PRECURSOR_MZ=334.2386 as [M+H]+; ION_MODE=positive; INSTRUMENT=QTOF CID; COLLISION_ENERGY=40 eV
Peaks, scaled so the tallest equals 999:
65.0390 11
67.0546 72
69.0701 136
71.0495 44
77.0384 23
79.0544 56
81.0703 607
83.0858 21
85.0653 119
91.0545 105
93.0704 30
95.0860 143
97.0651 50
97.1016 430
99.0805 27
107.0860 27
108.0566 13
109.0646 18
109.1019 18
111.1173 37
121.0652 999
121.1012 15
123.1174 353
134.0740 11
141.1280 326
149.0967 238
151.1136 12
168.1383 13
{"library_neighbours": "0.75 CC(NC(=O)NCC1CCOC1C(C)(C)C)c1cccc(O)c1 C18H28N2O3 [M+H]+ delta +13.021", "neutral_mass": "333.2304", "candidate_formulas": "C20H31NO3 (+2.8 ppm), C18H28FN5 (-4.7 ppm), C15H32ClN5O (+5.4 ppm); 10 CHNOPSFCl formulas within 10 ppm", "formula": "C20H31NO3", "fragments": "141.1280 C9H17O+, 123.1174 C9H15+, 121.0652 C8H9O+, 97.1016 C7H13+, 81.0703 C6H9+", "diagnostic_ions": "91.0545 = benzyl/tropylium", "smiles": "COc1cccc(CC(C)NC(=O)C(C)(C)CC2CCOCC2)c1", "name": "N-[1-(3-methoxyphenyl)propan-2-yl]-2,2-dimethyl-3-(oxan-4-yl)propanamide"}
